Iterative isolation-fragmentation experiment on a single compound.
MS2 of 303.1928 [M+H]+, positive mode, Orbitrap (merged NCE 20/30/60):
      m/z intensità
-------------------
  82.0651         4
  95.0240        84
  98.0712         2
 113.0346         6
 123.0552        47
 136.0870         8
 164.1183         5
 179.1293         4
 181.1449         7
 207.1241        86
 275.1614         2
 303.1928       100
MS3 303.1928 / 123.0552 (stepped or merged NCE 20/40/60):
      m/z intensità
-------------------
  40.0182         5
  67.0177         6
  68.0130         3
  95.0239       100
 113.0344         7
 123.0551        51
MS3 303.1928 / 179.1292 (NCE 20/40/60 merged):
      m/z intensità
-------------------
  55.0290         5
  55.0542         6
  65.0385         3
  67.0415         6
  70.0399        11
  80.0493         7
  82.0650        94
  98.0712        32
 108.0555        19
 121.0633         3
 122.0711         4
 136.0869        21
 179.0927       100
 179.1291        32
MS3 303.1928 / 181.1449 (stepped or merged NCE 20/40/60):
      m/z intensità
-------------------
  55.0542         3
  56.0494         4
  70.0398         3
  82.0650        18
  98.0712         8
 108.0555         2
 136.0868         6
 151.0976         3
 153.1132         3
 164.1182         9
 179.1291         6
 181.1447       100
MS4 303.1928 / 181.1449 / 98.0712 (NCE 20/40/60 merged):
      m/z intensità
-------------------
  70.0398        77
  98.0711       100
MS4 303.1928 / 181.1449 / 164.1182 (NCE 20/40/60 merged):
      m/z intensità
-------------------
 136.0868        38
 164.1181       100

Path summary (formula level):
C15H23N6O+, minus C9H16N4 gives C6H7N2O+
C15H23N6O+, minus C6H8N2O gives C9H15N4+
C15H23N6O+, minus C6H6N2O gives C9H17N4+, minus C5H9N gives C4H8N3+
C15H23N6O+, minus C6H6N2O gives C9H17N4+, minus H3N gives C9H14N3+
1. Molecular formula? C15H22N6O
2. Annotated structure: c1(C2CCN(C(=O)c3ccnn3CC)CC2)nncn1CC
3. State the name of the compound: 1-(1-ETHYL-1H-PYRAZOLE-5-CARBONYL)-4-(4-ETHYL-4H-1,2,4-TRIAZOL-3-YL)PIPERIDINE
